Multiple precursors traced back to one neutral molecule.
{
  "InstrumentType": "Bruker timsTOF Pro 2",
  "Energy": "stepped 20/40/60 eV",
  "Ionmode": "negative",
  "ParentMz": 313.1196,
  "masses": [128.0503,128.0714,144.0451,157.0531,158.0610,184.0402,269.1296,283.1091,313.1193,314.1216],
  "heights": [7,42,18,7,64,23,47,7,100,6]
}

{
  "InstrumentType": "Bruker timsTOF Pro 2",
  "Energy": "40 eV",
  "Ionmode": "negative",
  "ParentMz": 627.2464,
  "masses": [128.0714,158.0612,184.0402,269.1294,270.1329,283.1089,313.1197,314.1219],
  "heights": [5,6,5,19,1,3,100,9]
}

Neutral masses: 314.1269 from 313.1196 as [M-H]-; 314.1268 from 627.2464 as [2M-H]-.
Formula	C17H18N2O4
Fragments	from the [M-H]- precursor, 269.1296 C16H17N2O2-; 184.0402 C11H6NO2-; 158.0610 C10H8NO-; 144.0451 C9H6NO-; 128.0714 C6H10NO2-
Name	3-methyl-1-[2-(4-oxo-1,4-dihydroquinolin-1-yl)acetyl]pyrrolidine-3-carboxylic acid
Smiles	CC1(C(=O)O)CCN(C(=O)Cn2ccc(=O)c3ccccc32)C1
